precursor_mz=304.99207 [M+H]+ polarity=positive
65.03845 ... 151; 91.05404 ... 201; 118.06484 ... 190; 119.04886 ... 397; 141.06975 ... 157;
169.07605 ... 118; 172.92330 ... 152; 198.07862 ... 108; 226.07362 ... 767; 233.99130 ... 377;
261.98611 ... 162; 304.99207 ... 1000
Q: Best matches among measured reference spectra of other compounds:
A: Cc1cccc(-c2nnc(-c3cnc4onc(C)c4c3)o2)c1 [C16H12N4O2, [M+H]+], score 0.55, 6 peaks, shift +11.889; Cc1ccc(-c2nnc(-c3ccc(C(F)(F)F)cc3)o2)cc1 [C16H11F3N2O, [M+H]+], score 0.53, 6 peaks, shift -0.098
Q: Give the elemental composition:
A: C13H9BrN2O2
Q: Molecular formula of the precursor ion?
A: C13H10BrN2O2+
Q: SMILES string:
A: Cc1ccc(-c2nnc(-c3ccc(Br)o3)o2)cc1
Q: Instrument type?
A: Orbitrap ID-X, MSn scans merged into one pseudo-MS2
Q: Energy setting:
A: stepped or merged NCE 20/30/40/60
